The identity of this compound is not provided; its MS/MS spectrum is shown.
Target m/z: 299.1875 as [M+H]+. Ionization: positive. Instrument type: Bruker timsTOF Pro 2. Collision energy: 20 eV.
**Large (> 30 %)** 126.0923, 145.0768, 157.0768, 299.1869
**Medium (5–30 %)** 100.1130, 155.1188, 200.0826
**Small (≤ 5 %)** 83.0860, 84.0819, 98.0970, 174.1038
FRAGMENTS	157.0768 C10H9N2+, 145.0768 C9H9N2+, 126.0923 C7H12NO+
FORMULA	C17H22N4O
RDBE	9
GROUPS	urea, benzene ring, pyrrolidine, pyrazole
SMILES	CC1(C)CCCN1C(=O)NCc1ccc(-n2cccn2)cc1
